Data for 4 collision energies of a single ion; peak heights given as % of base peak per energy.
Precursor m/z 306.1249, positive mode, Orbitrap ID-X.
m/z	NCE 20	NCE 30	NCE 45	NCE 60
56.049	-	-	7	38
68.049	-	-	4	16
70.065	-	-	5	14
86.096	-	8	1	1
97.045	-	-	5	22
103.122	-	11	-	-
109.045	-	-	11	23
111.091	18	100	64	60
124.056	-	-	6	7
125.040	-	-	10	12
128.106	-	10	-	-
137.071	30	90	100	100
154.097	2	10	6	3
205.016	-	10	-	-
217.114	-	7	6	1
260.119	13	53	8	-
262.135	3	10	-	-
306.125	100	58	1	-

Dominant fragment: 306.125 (C15H17FN3O3+) at low energy, 137.071 (C7H9N2O+) at high energy.
{"adduct": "[M+H]+", "fragments": "262.135 C14H17FN3O+, 260.119 C14H15FN3O+, 154.097 C7H12N3O+, 137.071 C7H9N2O+, 125.040 C7H6FO+, 111.091 C6H11N2+, 109.045 C7H6F+, 97.045 C6H6F+", "formula": "C15H16FN3O3", "smiles": "c1ccc(C(NC(=O)c2c(C)nn(C)c2C)C(=O)O)c(F)c1"}
